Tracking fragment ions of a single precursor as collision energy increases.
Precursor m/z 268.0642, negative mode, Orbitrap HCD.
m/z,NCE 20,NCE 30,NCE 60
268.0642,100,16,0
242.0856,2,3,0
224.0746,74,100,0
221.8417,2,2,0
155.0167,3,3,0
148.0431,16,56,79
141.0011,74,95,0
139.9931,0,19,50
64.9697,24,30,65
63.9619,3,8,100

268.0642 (C12H14NO4S-) rules the low-energy spectrum, and 63.9619 (O2S-) rules the high-energy one.
How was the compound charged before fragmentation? [M-H]-. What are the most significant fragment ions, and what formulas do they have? 224.0746 C11H14NO2S-, 148.0431 C5H10NO2S-, 141.0011 C6H5O2S-, 139.9931 C6H4O2S-, 64.9697 HO2S-, 63.9619 O2S-. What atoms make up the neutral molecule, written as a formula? C12H15NO4S. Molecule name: 4-(piperidine-1-sulfonyl)benzoic acid. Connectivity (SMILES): O=C(O)c1ccc(S(=O)(=O)N2CCCCC2)cc1.
